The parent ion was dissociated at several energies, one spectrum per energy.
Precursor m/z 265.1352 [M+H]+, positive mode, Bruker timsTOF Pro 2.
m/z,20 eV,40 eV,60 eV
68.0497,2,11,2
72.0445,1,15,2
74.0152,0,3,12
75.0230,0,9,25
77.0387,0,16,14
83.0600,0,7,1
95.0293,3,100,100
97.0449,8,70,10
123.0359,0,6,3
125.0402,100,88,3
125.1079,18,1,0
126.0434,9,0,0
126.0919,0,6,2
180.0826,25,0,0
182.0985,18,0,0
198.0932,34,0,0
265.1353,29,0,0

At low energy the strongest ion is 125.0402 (C7H6FO+), but at high energy 95.0293 (C6H4F+) outgrows it.
Question: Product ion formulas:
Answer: 198.0932 C10H13FNO2+; 182.0985 C10H13FNO+; 180.0826 C10H11FNO+; 125.1079 C7H13N2+; 125.0402 C7H6FO+; 97.0449 C6H6F+; 95.0293 C6H4F+; 77.0387 C6H5+
Question: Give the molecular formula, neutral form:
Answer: C14H17FN2O2
Question: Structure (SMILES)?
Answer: CCN(CC(C)C#N)C(=O)COc1ccc(F)cc1
